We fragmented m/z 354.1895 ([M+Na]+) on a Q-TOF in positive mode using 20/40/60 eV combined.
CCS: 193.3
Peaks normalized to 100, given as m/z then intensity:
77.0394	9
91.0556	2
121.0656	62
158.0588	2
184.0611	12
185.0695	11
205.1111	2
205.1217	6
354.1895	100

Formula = C17H25N5O2
Smiles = CCC1CN(c2nnnn2Cc2cccc(CO)c2)CC(CC)O1
